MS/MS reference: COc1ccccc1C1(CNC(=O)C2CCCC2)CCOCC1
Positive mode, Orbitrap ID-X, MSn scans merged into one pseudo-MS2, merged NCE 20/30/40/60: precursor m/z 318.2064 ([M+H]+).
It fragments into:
#  ProductMz  intensity
1  69.0698  100
2  97.0647  33
3  114.0912  40
4  187.1116  29
5  205.1222  25
6  210.1488  37
7  222.1490  24
8  318.2063  87
